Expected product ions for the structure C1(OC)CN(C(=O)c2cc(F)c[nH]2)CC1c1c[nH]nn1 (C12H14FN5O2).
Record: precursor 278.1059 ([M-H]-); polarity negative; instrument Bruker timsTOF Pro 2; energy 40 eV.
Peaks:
STRONG (30-100%): 167.0941 135.0673
MEDIUM (5-30%): 108.0558
WEAK (0-5%): 107.0483 133.0520 93.0443
CCS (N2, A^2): 159.8
